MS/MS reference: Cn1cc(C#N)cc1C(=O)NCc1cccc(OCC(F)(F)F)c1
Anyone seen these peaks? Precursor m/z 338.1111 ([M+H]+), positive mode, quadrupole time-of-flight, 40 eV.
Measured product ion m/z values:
medium (5-30%)	133.0405 91.0554
strong (above 30% of base peak)	189.0528 [C9H8F3O+]
